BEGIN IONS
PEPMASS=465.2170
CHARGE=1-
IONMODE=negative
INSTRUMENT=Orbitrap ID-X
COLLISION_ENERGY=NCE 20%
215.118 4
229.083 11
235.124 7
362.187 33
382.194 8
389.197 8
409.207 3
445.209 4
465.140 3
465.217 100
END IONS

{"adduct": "[M-H]-", "formula": "C23H27FN8O2", "smiles": "O=C(Nc1ccc(F)c(NC(=O)C2CCCCC2)c1)C1CCN(c2ccc3nnnn3n2)CC1"}
